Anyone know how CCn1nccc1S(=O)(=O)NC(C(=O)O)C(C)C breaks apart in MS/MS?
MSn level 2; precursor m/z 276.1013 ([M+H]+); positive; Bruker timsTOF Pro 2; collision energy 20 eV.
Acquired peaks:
# above 30% of base peak
202.0650 [C7H12N3O2S+]; 230.0966 [C9H16N3O2S+]; 276.1020 [C10H18N3O4S+]
# 5-30%
71.0737 [C4H9N+]; 159.0235 [C5H7N2O2S+]
# below 5%
70.0660 [C4H8N+]; 97.0766 [C5H9N2+]; 138.1032; 185.0383 [C7H9N2O2S+]
